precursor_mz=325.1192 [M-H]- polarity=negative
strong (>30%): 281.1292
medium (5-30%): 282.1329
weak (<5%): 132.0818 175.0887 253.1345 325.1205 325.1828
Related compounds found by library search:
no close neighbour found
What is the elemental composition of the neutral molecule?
C18H18N2O4
Peak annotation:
281.1292 C17H17N2O2-
Which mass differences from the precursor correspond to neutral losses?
CO2 (carbon dioxide) to 281.1292
Rings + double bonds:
11
Please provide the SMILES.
Cc1nc(C2CC2)ccc1C(=O)N1CCc2occc2C1C(=O)O
Instrument:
Bruker timsTOF Pro 2
Collision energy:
20 eV
Collision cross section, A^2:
192.3
